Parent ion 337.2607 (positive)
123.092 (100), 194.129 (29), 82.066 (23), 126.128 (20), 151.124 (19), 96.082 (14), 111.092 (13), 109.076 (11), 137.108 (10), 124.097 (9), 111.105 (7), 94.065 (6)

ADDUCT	[M+H]+
FORMULA	C18H32N4O2
GROUPS	urea; morpholine; pyrazole
SMILES	Cc1c(CCCNC(=O)N2CC(C)(C)OC(C)(C)C2)c(C)nn1C
INSTRUMENT	Bruker timsTOF Pro 2
COLLISION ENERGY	60 eV
CCS	184.8
